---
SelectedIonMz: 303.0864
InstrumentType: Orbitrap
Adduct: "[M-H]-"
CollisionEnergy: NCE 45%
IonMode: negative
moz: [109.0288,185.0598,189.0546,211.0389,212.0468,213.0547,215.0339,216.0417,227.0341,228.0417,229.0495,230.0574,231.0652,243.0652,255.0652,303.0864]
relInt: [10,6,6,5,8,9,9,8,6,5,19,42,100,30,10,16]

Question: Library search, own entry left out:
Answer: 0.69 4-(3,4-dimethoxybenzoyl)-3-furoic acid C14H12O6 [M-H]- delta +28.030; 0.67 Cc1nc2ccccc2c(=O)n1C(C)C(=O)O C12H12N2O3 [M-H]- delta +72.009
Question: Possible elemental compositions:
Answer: C9H21FN2O4S2 (+3.3 ppm), C16H16O6 (-3.3 ppm), C20H16OS (+4.9 ppm); 27 CHNOPSFCl formulas within 5 ppm
Question: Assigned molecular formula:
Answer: C16H16O6
Question: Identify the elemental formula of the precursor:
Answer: C16H15O6-
Question: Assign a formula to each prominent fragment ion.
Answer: 255.0652 C15H11O4-; 243.0652 C14H11O4-; 231.0652 C13H11O4-; 230.0574 C13H10O4-; 229.0495 C13H9O4-; 215.0339 C12H7O4-; 213.0547 C13H9O3-; 109.0288 C6H5O2-
Question: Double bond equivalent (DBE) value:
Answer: 9
Question: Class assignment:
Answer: Organooxygen compounds / Ethers
Question: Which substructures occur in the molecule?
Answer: phenol; alcohol; benzene ring
Question: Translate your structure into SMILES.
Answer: OCC1(O)COc2cc(O)ccc2-c2cc(O)c(O)cc2C1
Question: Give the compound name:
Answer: (R)-7-(Hydroxymethyl)-7,8-dihydro-6H-dibenzo[b,d]oxocine-3,7,10,11-tetraol
